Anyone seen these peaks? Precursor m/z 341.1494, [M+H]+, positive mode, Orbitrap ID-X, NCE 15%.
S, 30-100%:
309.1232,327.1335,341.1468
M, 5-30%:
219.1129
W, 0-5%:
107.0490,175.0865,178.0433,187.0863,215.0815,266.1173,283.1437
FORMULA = C19H20N2O4
GROUPS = amide, methoxy, carbamate, benzene ring
SMILES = COC(=O)N1CCc2ccc(NC(=O)COc3ccccc3)cc2C1
